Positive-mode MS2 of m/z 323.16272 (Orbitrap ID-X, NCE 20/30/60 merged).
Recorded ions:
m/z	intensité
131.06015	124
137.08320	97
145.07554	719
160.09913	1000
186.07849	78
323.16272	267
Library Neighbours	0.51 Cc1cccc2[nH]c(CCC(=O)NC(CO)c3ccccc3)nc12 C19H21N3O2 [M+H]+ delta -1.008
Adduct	[M]+
Candidate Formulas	C19H21N3O2 (-0.3 ppm), C9H19F2N9O2 (+0.9 ppm), C14H24F3N3S (-3.2 ppm), C14H21F4N3O (+3.7 ppm), C16H22FN3O3 (-3.9 ppm); 14 CHNOPSFCl formulas within 5 ppm
Formula	C19H21N3O2
Groups	urea; benzene ring; indole
Smiles	c1(OCC)ccccc1NC(=O)Nc1cn(CC)c2ccccc12
Name	1-(2-ethoxyphenyl)-3-(1-ethyl-1H-indol-3-yl)urea
